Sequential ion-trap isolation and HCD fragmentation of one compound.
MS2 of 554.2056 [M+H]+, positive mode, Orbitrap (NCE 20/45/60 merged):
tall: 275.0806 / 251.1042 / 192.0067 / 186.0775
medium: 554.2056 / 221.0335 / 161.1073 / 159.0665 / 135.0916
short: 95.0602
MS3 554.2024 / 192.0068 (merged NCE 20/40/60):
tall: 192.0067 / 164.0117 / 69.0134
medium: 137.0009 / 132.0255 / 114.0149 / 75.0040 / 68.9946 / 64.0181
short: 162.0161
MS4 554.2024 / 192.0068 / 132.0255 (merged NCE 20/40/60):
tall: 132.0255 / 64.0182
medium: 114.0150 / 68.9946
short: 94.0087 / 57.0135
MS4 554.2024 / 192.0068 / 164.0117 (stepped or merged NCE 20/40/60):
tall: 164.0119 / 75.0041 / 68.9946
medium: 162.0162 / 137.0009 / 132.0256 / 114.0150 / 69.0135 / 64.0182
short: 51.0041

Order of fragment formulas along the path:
C26H24F4N9O+, minus C19H22N8 gives C7H2F4NO+, minus CO gives C6H2F4N+
{"formula": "C26H23F4N9O", "smiles": "N#CCC1(n2cc(-c3ncnc4[nH]ccc34)cn2)CN(C2CCN(C(=O)c3ccnc(C(F)(F)F)c3F)CC2)C1", "name": "Itacitinib"}
